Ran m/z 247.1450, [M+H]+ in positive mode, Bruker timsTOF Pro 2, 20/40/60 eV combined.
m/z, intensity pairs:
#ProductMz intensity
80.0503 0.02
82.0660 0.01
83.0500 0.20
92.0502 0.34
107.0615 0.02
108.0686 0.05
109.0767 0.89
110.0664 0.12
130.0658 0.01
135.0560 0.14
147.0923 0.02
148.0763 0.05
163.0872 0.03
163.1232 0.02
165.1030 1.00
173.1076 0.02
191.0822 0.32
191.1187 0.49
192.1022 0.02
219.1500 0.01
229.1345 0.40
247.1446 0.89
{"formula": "C14H18N2O2", "smiles": "CCC(=O)Nc1cccc(NC(=O)C2CC2C)c1"}
